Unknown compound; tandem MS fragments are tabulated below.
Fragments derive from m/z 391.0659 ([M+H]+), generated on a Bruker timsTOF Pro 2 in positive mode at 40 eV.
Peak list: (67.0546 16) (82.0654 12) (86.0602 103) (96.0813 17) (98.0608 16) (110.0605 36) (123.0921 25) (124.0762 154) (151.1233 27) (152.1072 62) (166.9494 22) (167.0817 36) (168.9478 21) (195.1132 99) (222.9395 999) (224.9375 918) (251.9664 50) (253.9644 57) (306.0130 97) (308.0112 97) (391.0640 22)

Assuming [M+H]+, what neutral mass results? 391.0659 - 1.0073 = 390.0586 Da.
The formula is C18H19BrN2O3 (+1.8 ppm, RDBE 10).
Fragment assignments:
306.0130 C14H13BrNO2+, loss of C4H7NO
251.9664 C10H7BrNO2+, loss of C8H13NO
222.9395 C9H4BrO2+, loss of C9H16N2O
195.1132 C10H15N2O2+, loss of C8H5BrO
152.1072 C9H14NO+, loss of C9H6BrNO2
124.0762 C7H10NO+, loss of C11H10BrNO2
86.0602 C4H8NO+, loss of C14H12BrNO2
Cleaved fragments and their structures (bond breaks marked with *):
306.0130 *C1CCN(C(=O)c2cc3cc(Br)ccc3o2)CC1
222.9395 *C(=O)c1cc2cc(Br)ccc2o1
195.1132 *C(=O)N1CCC(N2CCCC2=O)CC1
152.1072 *CCC(CC*)N1CCCC1=O
This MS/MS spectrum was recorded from c1cc2oc(C(=O)N3CCC(N4CCCC4=O)CC3)cc2cc1Br, which has the formula C18H19BrN2O3.
